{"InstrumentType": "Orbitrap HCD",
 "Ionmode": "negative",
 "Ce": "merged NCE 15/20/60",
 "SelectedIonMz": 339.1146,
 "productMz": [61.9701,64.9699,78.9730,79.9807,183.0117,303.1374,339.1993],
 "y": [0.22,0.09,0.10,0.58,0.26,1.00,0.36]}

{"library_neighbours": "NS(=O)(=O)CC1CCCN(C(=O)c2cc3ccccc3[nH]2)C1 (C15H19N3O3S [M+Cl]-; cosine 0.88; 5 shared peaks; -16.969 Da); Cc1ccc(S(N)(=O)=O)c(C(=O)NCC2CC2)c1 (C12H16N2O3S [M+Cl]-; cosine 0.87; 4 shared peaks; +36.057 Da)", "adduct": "[M+Cl]-", "formula": "C13H24N2O4S", "precursor_ion": "C13H24ClN2O4S-", "fragments": "303.1374 C13H23N2O4S-, 79.9807 H2NO2S-, 61.9701 NOS-", "neutral_losses": "ClH (hydrogen chloride) to 303.1374", "smiles": "COCC1(C(=O)N2CC(C)C(CS(N)(=O)=O)C2)CCC1", "name": "rac-[(3R,4R)-1-[1-(methoxymethyl)cyclobutanecarbonyl]-4-methylpyrrolidin-3-yl]methanesulfonamide"}
